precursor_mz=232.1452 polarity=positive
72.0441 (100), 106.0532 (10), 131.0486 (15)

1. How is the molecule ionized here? [M+H-H2O]+
2. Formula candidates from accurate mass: C10H20FN3O3 (-1.5 ppm), C13H19N3O2 (+3.1 ppm), C8H20ClN7 (+6.5 ppm); 5 CHNOPSFCl formulas within 10 ppm
3. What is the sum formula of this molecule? C13H19N3O2
4. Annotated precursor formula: C13H18N3O+
5. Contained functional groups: amide, pyridine
6. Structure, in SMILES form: CC(C)CC(=O)Nc1ccc(C(=O)N(C)C)cn1
7. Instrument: Bruker timsTOF Pro 2
8. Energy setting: 40 eV
9. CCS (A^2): 160.4
